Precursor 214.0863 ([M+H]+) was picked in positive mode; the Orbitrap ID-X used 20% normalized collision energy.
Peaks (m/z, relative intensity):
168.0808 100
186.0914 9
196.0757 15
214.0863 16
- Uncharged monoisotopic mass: 213.0790
- What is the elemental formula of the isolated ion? C13H12NO2+
- Assign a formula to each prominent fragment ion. 196.0757 C13H10NO+; 186.0914 C12H12NO+; 168.0808 C12H10N+
- Identify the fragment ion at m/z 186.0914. C12H12NO+
- Which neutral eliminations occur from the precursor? H2O (water) to 196.0757; CO (carbon monoxide) to 186.0914; CH2O2 (formic acid (or H2O + CO)) to 168.0808
- Formula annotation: C13H11NO2
- Calc. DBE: 9
- Substructures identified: carboxylic acid, benzene ring, pyridine
- Structure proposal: O=C(O)c1nc2ccccc2cc1C1CC1
- Best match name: 3-Cyclopropylquinoline-2-carboxylic acid
